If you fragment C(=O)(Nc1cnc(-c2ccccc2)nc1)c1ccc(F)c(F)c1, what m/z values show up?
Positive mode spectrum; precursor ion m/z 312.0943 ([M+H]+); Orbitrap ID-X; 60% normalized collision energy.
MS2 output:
```
104.049  114
141.014  1000 "C7H3F2O+"
141.026  159
145.076  192
154.046  186
172.087  301 "C10H10N3+"
173.071  276
198.066  133 "C11H8N3O+"
```
